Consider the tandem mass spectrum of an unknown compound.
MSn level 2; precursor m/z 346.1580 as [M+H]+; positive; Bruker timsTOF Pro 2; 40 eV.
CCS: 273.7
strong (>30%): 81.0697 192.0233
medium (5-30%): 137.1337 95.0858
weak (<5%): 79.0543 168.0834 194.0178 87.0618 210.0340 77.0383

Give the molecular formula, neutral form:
C18H23N3O2S
What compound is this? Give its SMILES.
Cn1cc(-c2nc(C(=O)OC3CC4CCC3(C)C4(C)C)cs2)cn1
